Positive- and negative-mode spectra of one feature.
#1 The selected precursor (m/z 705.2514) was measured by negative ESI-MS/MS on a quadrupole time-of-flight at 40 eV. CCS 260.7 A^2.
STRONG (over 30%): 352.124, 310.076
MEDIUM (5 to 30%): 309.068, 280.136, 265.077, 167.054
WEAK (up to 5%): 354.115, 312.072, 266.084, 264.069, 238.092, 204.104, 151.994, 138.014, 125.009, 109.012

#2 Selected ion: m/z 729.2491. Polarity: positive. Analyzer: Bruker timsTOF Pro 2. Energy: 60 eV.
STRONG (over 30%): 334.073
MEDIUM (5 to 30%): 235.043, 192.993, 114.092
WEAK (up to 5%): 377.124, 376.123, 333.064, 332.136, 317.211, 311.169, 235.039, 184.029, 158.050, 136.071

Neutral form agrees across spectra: 353.1293 from 705.2514 as [2M-H]-, 353.1299 from 729.2491 as [2M+Na]+.
Assigned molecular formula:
C17H23NO5S
Give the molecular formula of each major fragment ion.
from the [2M-H]- precursor, 310.076 C14H16NO5S-; 280.136 C15H22NO2S-; 266.084 C13H16NO3S-; 167.054 C9H11OS-
Structure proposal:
CC(C)S(=O)c1ccc(C(=O)N(CC(=O)O)C2CCOCC2)cc1
Record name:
2-[N-(oxan-4-yl)-1-[4-(propane-2-sulfinyl)phenyl]formamido]acetic acid
